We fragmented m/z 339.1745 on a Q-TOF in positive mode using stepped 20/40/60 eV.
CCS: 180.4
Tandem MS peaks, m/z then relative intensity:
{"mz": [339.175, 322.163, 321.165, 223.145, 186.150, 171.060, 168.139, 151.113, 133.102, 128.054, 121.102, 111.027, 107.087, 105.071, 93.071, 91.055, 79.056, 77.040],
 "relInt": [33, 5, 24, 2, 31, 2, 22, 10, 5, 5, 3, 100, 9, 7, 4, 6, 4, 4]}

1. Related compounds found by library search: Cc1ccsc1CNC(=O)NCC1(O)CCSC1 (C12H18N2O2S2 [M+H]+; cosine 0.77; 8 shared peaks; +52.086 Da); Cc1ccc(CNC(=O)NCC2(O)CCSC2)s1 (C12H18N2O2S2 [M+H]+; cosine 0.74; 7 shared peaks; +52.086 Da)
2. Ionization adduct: [M+H]+
3. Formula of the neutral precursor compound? C17H26N2O3S
4. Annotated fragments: 321.165 C17H25N2O2S+; 186.150 C10H20NO2+; 168.139 C10H18NO+; 151.113 C10H15O+; 111.027 C6H7S+; 107.087 C8H11+; 105.071 C8H9+; 91.055 C7H7+
5. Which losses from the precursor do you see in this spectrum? H2O (water) to 321.165
6. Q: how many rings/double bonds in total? 6
7. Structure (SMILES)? Cc1cscc1CNC(=O)NCC1CCC2(CCOCC2)C1O
8. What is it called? 1-({1-hydroxy-8-oxaspiro[4.5]decan-2-yl}methyl)-3-[(4-methylthiophen-3-yl)methyl]urea
